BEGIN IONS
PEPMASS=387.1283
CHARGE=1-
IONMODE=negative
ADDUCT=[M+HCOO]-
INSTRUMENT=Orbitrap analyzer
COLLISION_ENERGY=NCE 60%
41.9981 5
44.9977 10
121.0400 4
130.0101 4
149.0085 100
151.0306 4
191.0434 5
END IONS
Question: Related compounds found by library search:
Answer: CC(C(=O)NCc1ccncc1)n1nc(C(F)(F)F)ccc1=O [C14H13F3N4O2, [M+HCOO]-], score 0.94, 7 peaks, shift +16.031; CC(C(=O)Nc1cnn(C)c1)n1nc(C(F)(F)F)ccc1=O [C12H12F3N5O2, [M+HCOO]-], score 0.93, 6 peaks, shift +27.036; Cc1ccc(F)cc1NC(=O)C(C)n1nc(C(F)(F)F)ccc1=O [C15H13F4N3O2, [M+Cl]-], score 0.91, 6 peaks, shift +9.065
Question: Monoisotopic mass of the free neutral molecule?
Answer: 342.1304
Question: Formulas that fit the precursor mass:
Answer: C15H17F3N4O2 (-0.8 ppm), C11H23ClN4O6 (-1.5 ppm), C10H23FN6O2S2 (-2.0 ppm), C20H22O3S (+3.3 ppm), C10H20F6N4S (-3.5 ppm); 36 CHNOPSFCl formulas within 5 ppm
Question: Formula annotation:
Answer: C15H17F3N4O2
Question: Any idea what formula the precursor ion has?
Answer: C16H18F3N4O4-
Question: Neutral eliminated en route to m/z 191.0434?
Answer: C9H12N2O3
Question: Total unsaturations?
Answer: 8
Question: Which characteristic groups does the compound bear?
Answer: amide, nitrile, trifluoromethyl
Question: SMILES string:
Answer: c1(=O)ccc(C(F)(F)F)nn1C(C)C(=O)NC1(C#N)CCCCC1
